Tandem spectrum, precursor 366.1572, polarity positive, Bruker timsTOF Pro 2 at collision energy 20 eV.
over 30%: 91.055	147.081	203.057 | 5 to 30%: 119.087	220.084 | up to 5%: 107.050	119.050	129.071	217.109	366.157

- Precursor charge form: [M+H]+
- what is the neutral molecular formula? C19H19N5O3
- Best-matching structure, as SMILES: C=CCOc1ccccc1CNC(=O)c1cnn(-c2ccc(=O)[nH]n2)c1C
- Can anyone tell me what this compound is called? 5-methyl-1-(6-oxo-1,6-dihydropyridazin-3-yl)-N-{[2-(prop-2-en-1-yloxy)phenyl]methyl}-1H-pyrazole-4-carboxamide
